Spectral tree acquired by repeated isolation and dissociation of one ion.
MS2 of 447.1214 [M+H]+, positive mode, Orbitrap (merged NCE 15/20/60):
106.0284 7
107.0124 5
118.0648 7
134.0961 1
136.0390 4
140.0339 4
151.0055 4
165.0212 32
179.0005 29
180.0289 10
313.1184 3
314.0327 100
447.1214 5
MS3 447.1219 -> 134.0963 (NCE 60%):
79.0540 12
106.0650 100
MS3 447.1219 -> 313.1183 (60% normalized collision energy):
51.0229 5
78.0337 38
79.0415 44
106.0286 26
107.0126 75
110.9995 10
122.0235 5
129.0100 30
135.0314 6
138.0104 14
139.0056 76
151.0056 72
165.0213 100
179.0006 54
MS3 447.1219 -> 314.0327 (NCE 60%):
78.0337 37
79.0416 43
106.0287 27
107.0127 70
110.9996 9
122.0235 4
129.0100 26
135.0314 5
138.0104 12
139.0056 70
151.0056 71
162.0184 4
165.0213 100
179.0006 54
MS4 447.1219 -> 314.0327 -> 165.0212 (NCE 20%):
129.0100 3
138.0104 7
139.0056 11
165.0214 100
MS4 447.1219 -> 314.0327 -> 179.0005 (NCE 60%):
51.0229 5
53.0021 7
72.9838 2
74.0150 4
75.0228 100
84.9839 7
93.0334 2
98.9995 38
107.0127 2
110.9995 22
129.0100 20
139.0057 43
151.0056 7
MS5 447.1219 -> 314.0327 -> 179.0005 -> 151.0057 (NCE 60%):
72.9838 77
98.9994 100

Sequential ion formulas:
C24H20ClN4O3+ -(C15H8ClN3O3)-> C9H12N+
C24H20ClN4O3+ -(C9H11N)-> C15H9ClN3O3+ -(C7H5NO2)-> C8H4ClN2O+ -(CO)-> C7H4ClN2+
Formula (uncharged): C24H19ClN4O3. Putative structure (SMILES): O=C(Cn1cccc(-c2nc(-c3ccc(Cl)cc3)no2)c1=O)N1CCCc2ccccc21.
